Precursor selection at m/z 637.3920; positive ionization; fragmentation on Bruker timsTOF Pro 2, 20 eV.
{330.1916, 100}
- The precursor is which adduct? [2M+Na]+
- Anyone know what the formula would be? C15H25N5O2
